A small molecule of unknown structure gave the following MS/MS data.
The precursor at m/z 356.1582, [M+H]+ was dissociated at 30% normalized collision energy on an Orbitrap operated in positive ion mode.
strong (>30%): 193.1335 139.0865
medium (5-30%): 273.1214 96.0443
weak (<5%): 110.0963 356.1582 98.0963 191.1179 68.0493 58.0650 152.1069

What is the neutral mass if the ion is [M+H]+? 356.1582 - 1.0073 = 355.1509 Da.
For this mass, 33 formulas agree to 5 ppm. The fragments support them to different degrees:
C17H20F3N3O2 +0.5 ppm, 100%
C15H17N9O2 +1.1 ppm, 100%
C12H18FN9O3 -2.1 ppm, 100%
Coverage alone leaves C17H20F3N3O2 and C15H17N9O2 tied. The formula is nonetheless C17H20F3N3O2 (+0.5 ppm, RDBE 8).
Fragment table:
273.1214 C13H16F3N2O+, loss of C4H5NO
193.1335 C11H17N2O+, loss of C6H4F3NO
139.0865 C7H11N2O+, loss of C10H10F3NO
110.0963 C7H12N+, loss of C10H9F3N2O2
96.0443 C5H6NO+, loss of C12H15F3N2O
Annotation: Cc1cc(CN2CCCC(COc3ncccc3C(F)(F)F)C2)on1, C17H20F3N3O2
